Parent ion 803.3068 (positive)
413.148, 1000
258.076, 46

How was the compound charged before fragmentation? [2M+Na]+
Theoretical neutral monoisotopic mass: 390.1580
Formula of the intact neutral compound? C23H22N2O4
What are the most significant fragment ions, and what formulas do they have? 413.148 C23H22N2NaO4+, 258.076 C14H12NO4+
What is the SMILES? O=C(NCC(=O)N1CCCc2ccccc21)c1occc1COc1ccccc1
Which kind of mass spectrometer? Bruker timsTOF Pro 2
Collision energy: 40 eV
Collision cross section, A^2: 272.1
